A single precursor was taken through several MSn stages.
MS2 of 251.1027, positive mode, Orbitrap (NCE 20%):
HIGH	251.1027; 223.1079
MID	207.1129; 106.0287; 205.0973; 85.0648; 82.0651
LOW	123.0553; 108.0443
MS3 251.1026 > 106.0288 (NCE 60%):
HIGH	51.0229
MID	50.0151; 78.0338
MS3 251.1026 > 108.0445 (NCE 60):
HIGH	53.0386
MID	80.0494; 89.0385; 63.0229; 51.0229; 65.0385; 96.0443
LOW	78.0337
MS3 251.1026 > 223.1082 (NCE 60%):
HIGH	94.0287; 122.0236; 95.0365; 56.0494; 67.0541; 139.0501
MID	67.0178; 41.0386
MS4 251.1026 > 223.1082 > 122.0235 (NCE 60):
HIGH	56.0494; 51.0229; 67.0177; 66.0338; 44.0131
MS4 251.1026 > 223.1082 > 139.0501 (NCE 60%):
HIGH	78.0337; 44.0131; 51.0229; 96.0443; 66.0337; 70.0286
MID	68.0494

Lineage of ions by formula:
C12H15N2O4+ -(C6H11NO3)-> C6H4NO+
C12H15N2O4+ -(C6H9NO3)-> C6H6NO+
C12H15N2O4+ -(CO)-> C11H15N2O3+ -(C5H11NO)-> C6H4NO2+
C12H15N2O4+ -(CO)-> C11H15N2O3+ -(C5H8O)-> C6H7N2O2+
Q: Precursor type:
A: [M+H]+
Q: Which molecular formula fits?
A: C12H14N2O4
Q: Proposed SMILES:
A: c1(C(=O)O)cc(C(=O)NCC2CCCO2)ccn1
